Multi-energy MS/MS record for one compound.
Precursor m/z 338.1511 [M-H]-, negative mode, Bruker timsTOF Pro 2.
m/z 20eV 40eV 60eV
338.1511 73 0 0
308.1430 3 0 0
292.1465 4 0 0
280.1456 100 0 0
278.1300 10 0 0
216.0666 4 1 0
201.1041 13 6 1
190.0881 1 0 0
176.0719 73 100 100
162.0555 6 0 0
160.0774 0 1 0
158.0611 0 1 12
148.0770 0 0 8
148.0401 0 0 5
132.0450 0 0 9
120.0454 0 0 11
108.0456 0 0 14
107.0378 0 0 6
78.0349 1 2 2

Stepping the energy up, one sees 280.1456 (C17H18N3O-) lose its lead to 176.0719 (C10H10NO2-).
Exercise: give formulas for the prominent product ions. 280.1456 C17H18N3O-, 201.1041 C12H13N2O-, 176.0719 C10H10NO2-, 158.0611 C10H8NO-, 120.0454 C7H6NO-, 108.0456 C6H6NO-
Assigned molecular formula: C19H21N3O3
Which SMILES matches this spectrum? CC(NC(=O)COc1cccc(N2CCCC2=O)c1)c1cccnc1
